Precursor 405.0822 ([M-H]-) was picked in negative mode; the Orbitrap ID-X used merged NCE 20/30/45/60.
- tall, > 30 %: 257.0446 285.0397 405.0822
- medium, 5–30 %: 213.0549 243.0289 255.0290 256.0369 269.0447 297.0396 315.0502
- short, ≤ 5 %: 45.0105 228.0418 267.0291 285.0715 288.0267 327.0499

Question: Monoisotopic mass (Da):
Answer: 406.0900
Question: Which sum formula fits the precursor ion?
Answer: C19H17O10-
Question: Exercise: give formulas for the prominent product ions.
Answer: 315.0502 C16H11O7-; 285.0397 C15H9O6-; 257.0446 C14H9O5-
Question: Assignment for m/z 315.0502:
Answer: C16H11O7-
Question: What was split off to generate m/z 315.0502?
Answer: C3H6O3
Question: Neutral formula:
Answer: C19H18O10
Question: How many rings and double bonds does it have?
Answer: 11
Question: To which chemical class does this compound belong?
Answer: Organoheterocyclic compounds / Benzopyrans
Question: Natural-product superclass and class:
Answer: Shikimates and Phenylpropanoids > Xanthones
Question: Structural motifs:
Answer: phenol; alcohol; benzene ring
Question: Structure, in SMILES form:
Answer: O=c1c2cc(O)ccc2oc2cc(O)c(C3OC(CO)C(O)C(O)C3O)c(O)c12
Question: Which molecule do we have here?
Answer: Neolancerin
